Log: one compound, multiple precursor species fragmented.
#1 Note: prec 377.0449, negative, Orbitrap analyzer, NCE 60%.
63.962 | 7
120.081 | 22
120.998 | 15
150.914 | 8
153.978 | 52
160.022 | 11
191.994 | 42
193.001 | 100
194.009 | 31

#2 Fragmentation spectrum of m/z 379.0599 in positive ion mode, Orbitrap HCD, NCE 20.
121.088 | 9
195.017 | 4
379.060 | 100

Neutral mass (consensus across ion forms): 378.0522 from 377.0449 as [M-H]-; 378.0526 from 379.0599 as [M+H]+
1. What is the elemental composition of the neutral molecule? C17H18N2O2S3
2. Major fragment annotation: from the [M-H]- precursor, 194.009 C9H8NS2-, 193.001 C9H7NS2-, 191.994 C9H6NS2-, 120.998 C6H3NS-, 120.081 C8H10N-
3. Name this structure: N-(2-ethylphenyl)-2-methyl-5-(4-methyl-1,3-thiazol-2-yl)thiophene-3-sulfonamide
4. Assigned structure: CCc1ccccc1NS(=O)(=O)c1cc(-c2nc(C)cs2)sc1C
